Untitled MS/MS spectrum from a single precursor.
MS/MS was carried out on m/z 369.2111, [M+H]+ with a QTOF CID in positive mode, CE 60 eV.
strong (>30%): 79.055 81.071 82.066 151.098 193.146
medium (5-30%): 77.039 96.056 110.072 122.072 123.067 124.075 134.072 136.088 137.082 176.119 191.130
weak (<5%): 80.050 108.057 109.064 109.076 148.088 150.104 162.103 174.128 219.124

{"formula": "C18H26F2N4O2", "smiles": "O=C(C1CCC(OC(F)F)CC1)N1CCC(c2nncn2C2CC2)CC1"}
